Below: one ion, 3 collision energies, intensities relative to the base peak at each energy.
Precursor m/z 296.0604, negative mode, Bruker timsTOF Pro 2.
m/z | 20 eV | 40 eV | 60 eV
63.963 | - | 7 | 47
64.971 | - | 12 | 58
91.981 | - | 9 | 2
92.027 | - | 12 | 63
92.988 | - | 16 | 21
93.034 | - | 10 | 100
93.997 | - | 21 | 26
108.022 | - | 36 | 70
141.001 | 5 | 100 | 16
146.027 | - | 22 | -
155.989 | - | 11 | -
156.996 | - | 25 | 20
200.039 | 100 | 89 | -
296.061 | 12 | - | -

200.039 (C8H10NO3S-) is most intense at low collision energy but is overtaken by 93.034 (C6H5O-) at high collision energy.
Adduct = [M-H]-
Fragments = 200.039 C8H10NO3S-, 156.996 C6H5O3S-, 155.989 C6H4O3S-, 146.027 C5H8NO2S-, 141.001 C6H5O2S-, 108.022 C6H4O2-, 93.997 CH4NO2S-, 93.034 C6H5O-
Formula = C13H15NO5S
Name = 4-[(but-2-yn-1-yl)(methyl)sulfamoyl]-3-methoxybenzoic acid
Smiles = CC#CCN(C)S(=O)(=O)c1ccc(C(=O)O)cc1OC
